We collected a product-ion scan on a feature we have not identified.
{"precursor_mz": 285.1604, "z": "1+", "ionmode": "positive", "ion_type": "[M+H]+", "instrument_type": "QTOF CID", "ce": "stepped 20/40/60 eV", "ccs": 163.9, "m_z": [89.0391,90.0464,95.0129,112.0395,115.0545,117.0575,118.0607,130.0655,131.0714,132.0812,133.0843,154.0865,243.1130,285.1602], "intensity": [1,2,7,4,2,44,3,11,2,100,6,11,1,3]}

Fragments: 154.0865 C8H12NO2+, 132.0812 C9H10N+, 130.0655 C9H8N+, 117.0575 C8H7N+, 112.0395 C5H6NO2+, 95.0129 C5H3O2+
Formula: C17H20N2O2
Smiles: CC(C)N(C(=O)c1ccoc1)C1CCCc2cccnc21
Name: N-(propan-2-yl)-N-(5,6,7,8-tetrahydroquinolin-8-yl)furan-3-carboxamide
